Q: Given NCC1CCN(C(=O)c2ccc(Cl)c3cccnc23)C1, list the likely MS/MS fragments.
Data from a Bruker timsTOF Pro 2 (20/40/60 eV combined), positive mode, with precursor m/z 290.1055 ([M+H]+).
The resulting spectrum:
idx,Product m/z,Relative
1,126.0348,14
2,127.0421,15
3,162.0115,43
4,190.0065,100
5,272.0955,6
6,290.1065,52
